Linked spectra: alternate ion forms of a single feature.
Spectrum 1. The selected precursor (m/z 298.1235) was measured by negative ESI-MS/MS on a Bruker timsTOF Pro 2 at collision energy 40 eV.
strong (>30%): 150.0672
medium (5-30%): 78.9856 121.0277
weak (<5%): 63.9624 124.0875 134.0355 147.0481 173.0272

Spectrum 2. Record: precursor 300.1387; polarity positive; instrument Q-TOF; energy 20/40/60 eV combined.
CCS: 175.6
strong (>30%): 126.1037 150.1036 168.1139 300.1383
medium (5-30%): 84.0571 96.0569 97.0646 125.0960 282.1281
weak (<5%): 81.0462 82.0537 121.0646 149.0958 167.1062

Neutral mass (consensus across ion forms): 299.1308 from 298.1235 as [M-H]-, 299.1314 from 300.1387 as [M+H]+
{"formula": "C13H21N3O3S", "fragments": "from the [M+H]+ precursor, 168.1139 C8H14N3O+; 150.1036 C8H12N3+; 126.1037 C6H12N3+; 96.0569 C4H6N3+; 84.0571 C3H6N3+", "smiles": "CCCc1cc(NC(=O)CS(=O)(=O)C2CCCC2)n[nH]1"}
